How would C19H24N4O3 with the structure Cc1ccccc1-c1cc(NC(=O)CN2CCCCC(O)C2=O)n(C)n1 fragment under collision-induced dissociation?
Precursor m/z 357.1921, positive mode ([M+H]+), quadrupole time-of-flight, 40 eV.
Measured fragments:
>30% at m/z 188.1193.
5-30% at m/z 114.0919 142.0868.
<5% at m/z 170.0819 85.0657.
Ion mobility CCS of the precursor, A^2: 190.9
